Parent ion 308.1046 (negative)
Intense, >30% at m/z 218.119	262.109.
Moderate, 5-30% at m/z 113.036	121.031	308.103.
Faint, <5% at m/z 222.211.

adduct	[M-H]-
candidate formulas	C11H21Cl2N5O (-1.4 ppm), C17H15N3O3 (+1.7 ppm), C13H19F3NO2P (+4.3 ppm); 41 CHNOPSFCl formulas within 10 ppm
formula	C17H15N3O3
fragments	113.036 C4H5N2O2-
smiles	C(=O)(NCC(=O)NC)c1cc(-c2ccco2)nc2ccccc12
instrument	Bruker timsTOF Pro 2
collision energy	20 eV
ccs	184.9
